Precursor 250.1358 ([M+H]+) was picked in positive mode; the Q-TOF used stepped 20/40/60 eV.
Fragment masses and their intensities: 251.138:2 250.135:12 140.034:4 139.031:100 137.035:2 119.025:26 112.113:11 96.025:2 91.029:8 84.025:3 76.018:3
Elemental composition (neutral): C13H16FN3O. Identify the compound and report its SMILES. O=C(Nc1ccc(F)nc1)N1CC(C2CCC2)C1.
